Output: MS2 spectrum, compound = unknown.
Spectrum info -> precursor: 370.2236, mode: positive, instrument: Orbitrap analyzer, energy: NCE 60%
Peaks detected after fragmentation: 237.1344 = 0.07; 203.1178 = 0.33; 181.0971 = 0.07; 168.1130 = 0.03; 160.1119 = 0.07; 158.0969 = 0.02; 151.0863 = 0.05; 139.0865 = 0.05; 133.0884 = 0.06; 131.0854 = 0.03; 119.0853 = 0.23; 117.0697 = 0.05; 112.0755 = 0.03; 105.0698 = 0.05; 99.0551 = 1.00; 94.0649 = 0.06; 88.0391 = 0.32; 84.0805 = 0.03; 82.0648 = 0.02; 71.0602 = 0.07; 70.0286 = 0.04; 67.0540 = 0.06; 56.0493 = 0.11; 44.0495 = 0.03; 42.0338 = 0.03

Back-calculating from [M+H]+, 370.2236 - 1.0073 yields a neutral mass of 369.2163 Da.
Entry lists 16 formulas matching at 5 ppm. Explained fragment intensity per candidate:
C20H27N5O2 -0.4 ppm, 99%
C17H28FN5O3 -3.5 ppm, 99%
C18H32N3O3P -4.9 ppm, 98%
Candidate C20H27N5O2 preferred (-0.4 ppm, RDBE 10); candidates such as C17H28FN5O3 achieve the same coverage only with more heteroatom kinds.
Product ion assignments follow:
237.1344 C11H17N4O2+, loss of C9H11N
203.1178 C12H15N2O+, loss of C8H13N3O
160.1119 C11H14N+, loss of C9H14N4O2
119.0853 C9H11+, loss of C11H17N5O2
99.0551 C4H7N2O+, loss of C16H21N3O
94.0649 C6H8N+, loss of C14H20N4O2
71.0602 C3H7N2+, loss of C17H21N3O2
67.0540 C5H7+, loss of C15H21N5O2
56.0493 C3H6N+, loss of C17H22N4O2
Fragment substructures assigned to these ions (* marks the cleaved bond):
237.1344 *CCNC(=O)N1CCCC(c2nc(C)no2)C1
203.1178 *C(=O)NCCN1CCc2ccccc2C1
160.1119 *CCN1CCc2ccccc2C1
119.0853 *CCc1ccccc1C*
Compound: c1cccc2c1CCN(CCNC(=O)N1CCCC(c3nc(C)no3)C1)C2; Formula: C20H27N5O2
